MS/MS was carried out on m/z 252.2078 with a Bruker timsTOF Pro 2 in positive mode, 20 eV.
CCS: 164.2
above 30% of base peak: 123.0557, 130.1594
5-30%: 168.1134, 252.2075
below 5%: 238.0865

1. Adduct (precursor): [M+H]+
2. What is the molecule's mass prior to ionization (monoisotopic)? 251.1998
3. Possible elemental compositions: C11H26FN3O2 (-1.5 ppm), C14H25N3O (+3.0 ppm), C7H22FN9 (+9.2 ppm)
4. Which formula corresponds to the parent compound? C14H25N3O
5. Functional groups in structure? amide, imidazole
6. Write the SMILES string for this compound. CCC(CC)CN(CC)C(=O)c1nc(C)[nH]c1C
